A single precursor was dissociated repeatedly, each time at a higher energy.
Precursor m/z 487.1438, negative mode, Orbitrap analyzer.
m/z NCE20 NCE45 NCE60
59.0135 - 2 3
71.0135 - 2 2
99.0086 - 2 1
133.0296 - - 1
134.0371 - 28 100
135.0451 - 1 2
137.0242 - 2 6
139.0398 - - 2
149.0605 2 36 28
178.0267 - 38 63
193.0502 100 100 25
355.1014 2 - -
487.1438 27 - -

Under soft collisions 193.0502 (C10H9O4-) leads; under hard collisions 134.0371 (C8H6O2-) leads.
Q: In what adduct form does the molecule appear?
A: [M-H]-
Q: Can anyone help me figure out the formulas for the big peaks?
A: 193.0502 C10H9O4-; 178.0267 C9H6O4-; 149.0605 C9H9O2-; 134.0371 C8H6O2-
Q: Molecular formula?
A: C21H28O13
Q: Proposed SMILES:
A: OC1C(OC2C(Oc3ccc(C=CC(=O)O)cc3OC)OC(CO)C(O)C2O)OCC1(O)CO
